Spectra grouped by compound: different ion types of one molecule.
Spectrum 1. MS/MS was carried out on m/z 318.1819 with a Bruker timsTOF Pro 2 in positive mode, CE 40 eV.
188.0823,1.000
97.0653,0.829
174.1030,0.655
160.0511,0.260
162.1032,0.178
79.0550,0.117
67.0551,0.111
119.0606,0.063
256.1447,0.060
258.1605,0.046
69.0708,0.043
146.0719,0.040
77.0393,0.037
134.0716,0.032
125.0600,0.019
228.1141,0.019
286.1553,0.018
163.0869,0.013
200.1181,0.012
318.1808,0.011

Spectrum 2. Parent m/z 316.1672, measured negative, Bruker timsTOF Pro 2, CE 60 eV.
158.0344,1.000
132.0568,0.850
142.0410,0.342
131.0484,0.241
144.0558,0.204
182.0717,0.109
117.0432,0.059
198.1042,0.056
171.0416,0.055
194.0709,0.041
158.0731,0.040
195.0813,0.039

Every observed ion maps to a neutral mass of 317.1746 from 318.1819 as [M+H]+; 317.1745 from 316.1672 as [M-H]-.
Chemical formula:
C17H23N3O3
Note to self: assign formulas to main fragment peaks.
from the [M-H]- precursor, 182.0717 C11H8N3-, 158.0344 C8H4N3O-, 144.0558 C8H6N3-, 142.0410 C8H4N3-, 132.0568 C7H6N3-
Inferred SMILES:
CCn1c(NC(=O)C2(COC)CCOCC2)nc2ccccc21
